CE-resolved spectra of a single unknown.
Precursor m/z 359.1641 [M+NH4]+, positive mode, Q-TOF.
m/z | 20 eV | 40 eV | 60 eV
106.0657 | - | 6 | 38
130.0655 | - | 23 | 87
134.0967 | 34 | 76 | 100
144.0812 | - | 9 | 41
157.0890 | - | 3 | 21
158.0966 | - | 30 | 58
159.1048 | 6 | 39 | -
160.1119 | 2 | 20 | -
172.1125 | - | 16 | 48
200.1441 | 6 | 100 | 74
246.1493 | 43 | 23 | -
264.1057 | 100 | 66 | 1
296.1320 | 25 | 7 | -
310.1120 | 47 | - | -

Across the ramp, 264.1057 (C14H18NO2S+) is the base peak at the low end and 134.0967 (C9H12N+) at the high end.
- Top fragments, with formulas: 310.1120 C15H20NO4S+, 296.1320 C15H22NO3S+, 264.1057 C14H18NO2S+, 144.0812 C10H10N+, 134.0967 C9H12N+, 130.0655 C9H8N+
- Give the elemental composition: C16H23NO5S
- What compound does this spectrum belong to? 2-{4-[(1-methoxycyclobutyl)methanesulfonamido]phenyl}-2-methylpropanoic acid
- Top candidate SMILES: COC1(CS(=O)(=O)Nc2ccc(C(C)(C)C(=O)O)cc2)CCC1
